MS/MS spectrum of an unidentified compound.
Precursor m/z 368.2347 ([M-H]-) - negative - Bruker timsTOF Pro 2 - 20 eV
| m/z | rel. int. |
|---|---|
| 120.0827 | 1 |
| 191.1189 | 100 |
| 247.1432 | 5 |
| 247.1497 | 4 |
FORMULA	C22H31N3O2
SMILES	c1(C)ccc(C)cc1NC(=O)CN(C)C(=O)NC12CC3CC(CC(C3)C1)C2
